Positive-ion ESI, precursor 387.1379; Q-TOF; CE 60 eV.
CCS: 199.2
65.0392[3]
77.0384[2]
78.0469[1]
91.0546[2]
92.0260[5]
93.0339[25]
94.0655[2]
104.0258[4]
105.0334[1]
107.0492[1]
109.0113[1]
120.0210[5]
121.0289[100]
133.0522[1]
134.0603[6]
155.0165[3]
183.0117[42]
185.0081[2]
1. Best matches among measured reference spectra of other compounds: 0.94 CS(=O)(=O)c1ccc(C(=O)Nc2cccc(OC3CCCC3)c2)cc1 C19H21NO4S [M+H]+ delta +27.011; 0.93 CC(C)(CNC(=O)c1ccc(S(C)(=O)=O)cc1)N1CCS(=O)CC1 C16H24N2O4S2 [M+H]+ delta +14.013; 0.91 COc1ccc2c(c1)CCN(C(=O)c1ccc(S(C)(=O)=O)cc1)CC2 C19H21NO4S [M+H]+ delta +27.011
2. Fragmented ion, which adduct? [M+H]+
3. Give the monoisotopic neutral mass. 386.1300
4. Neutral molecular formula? C20H22N2O4S
5. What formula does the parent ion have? C20H23N2O4S+
6. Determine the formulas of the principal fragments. 183.0117 C8H7O3S+; 134.0603 C8H8NO+; 121.0289 C7H5O2+; 120.0210 C7H4O2+; 93.0339 C6H5O+
7. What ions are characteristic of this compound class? 77.0384 = phenyl
8. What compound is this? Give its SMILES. CS(=O)(=O)c1ccc(C(=O)N2CCCC(C(=O)Nc3ccccc3)C2)cc1
